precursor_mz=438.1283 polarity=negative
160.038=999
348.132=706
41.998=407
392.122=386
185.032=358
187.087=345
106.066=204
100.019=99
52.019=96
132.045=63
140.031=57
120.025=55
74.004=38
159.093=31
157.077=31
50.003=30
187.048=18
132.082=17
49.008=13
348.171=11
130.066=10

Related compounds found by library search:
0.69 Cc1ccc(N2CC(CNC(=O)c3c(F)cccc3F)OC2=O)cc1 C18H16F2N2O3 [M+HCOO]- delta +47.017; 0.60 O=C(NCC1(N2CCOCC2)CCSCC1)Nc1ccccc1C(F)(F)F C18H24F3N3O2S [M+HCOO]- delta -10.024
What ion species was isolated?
[M+HCOO]-
Which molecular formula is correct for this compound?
C19H18F3N3O3
What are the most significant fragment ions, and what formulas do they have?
392.122 C19H17F3N3O3-, 348.132 C18H17F3N3O-, 187.087 C11H11N2O-, 185.032 C8H4F3N2-, 106.066 C7H8N-, 100.019 C7H2N-, 52.019 C3H2N-, 41.998 CNO-
What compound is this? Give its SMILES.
c1(C)ccc(N2CC(CNC(=O)Nc3ccccc3C(F)(F)F)OC2=O)cc1
Instrument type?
Orbitrap ID-X, MSn scans merged into one pseudo-MS2
Energy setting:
stepped or merged NCE 15/20/40/60
